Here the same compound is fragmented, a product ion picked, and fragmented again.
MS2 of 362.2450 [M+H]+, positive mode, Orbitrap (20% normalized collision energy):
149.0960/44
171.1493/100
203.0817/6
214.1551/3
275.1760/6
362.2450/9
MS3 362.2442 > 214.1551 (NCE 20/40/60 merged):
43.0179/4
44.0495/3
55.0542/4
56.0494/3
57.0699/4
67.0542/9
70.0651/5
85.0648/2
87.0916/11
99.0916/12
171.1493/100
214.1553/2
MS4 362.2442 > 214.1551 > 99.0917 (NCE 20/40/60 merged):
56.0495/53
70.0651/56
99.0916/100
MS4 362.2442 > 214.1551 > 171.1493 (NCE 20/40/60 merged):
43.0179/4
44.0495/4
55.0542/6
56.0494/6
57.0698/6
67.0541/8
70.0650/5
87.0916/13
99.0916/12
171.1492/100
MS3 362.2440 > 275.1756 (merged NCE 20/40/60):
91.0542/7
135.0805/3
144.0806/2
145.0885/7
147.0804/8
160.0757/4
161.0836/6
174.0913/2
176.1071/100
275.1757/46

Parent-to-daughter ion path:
C20H32N3O3+ -(C10H12O)-> C10H20N3O2+ -(C5H9NO2)-> C5H11N2+
C20H32N3O3+ -(C10H12O)-> C10H20N3O2+ -(CHNO)-> C9H19N2O+
C20H32N3O3+ -(C4H9NO)-> C16H23N2O2+
- Chemical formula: C20H31N3O3
- Tentative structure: COc1ccc(C)cc1C(C)NC(=O)N1CCN(C2CCOCC2)CC1
